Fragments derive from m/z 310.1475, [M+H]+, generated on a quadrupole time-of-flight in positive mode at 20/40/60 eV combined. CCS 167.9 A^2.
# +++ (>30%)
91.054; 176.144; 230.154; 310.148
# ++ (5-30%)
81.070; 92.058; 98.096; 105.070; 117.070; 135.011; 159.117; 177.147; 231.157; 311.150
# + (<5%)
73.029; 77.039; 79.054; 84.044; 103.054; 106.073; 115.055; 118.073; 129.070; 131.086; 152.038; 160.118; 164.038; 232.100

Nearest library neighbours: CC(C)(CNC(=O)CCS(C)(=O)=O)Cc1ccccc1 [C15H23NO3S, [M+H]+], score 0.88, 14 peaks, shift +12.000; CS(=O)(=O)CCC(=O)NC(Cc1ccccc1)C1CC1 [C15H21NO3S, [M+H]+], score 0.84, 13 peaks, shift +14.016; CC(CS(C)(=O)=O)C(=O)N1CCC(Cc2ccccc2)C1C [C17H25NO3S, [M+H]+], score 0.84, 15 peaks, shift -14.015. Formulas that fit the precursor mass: C16H23NO3S (+1.2 ppm), C11H18F3N5O2 (-3.4 ppm), C11H24ClN5OS (+3.9 ppm), C12H25ClN3O2P (+9.5 ppm), C12H19N7OS (+9.8 ppm); 27 CHNOPSFCl formulas within 10 ppm. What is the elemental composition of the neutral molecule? C16H23NO3S. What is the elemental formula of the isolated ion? C16H24NO3S+. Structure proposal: CC1(c2ccccc2)CCCN(C(=O)CCS(C)(=O)=O)C1.
